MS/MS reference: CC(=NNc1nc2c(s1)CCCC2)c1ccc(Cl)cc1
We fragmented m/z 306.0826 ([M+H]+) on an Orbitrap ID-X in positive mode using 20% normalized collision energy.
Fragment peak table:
5-30%: m/z 126.037 306.082
above 30% of base peak: m/z 153.048 154.042
